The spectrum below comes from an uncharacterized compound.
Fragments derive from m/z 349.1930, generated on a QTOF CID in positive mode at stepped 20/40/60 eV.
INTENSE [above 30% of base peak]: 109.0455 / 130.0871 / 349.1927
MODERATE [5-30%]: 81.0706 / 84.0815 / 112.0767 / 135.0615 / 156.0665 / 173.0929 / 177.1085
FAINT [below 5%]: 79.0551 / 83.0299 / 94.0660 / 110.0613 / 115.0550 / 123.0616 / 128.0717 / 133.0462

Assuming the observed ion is [M+H]+, M is 349.1930 - 1.0073 = 348.1857 Da.
Considering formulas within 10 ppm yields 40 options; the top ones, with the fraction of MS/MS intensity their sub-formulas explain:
C16H26F2N2O4 -1.0 ppm, 87%
C19H25FN2O3 +2.3 ppm, 100%
C13H26FN6O2P +5.3 ppm, 99%
C12H22F2N8O2 +6.7 ppm, 95%
C16H29FN2O3S -7.4 ppm, 87%
C19H25FN2O3 explains the most fragment signal, so it is taken as the formula (+2.3 ppm, 8 rings plus double bonds).
So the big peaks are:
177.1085 C12H14F+, loss of C7H12N2O3
156.0665 C7H10NO3+, loss of C12H16FN
135.0615 C9H8F+, loss of C10H18N2O3
130.0871 C6H12NO2+, loss of C13H14FNO
112.0767 C6H10NO+, loss of C13H16FNO2
109.0455 C7H6F+, loss of C12H20N2O3; fluorobenzyl
84.0815 C5H10N+, loss of C14H16FNO3; tetrahydropyridinium (piperidine type)
Here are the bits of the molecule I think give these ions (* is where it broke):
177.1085 *C(c1cccc(F)c1)C1CCCC1
156.0665 *C(=O)N1CCC(C(=O)O)CC1
130.0871 *N1CCC(C(=O)O)CC1
109.0455 *C(*)c1cccc(F)c1
We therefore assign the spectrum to N1(C(=O)NC(c2cccc(F)c2)C2CCCC2)CCC(C(=O)O)CC1, a compound of formula C19H25FN2O3.
